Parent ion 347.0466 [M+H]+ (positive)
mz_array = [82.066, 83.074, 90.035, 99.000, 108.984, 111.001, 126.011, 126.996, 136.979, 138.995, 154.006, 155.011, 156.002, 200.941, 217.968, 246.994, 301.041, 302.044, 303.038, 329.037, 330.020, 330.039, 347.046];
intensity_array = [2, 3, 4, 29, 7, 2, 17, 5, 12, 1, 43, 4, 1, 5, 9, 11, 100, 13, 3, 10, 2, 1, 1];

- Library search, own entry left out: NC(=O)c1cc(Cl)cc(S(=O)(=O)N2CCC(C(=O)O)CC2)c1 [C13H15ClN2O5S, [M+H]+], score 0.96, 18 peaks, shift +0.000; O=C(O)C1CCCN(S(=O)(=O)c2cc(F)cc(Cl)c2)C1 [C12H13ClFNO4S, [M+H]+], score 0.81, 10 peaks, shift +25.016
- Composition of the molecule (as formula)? C13H15ClN2O5S
- Ion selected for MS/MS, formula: C13H16ClN2O5S+
- Assign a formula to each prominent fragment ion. 301.041 C12H14ClN2O3S+, 154.006 C7H5ClNO+, 126.011 C6H5ClN+
- What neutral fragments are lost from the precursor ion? CH2O2 (formic acid (or H2O + CO)) to 301.041
- Equivalents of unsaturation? 7
- Elucidated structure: c1c(C(N)=O)cc(Cl)cc1S(=O)(=O)N1CCCC(C(=O)O)C1
- Instrument: Bruker timsTOF Pro 2
- CE: stepped 20/40/60 eV
- CCS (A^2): 174.2
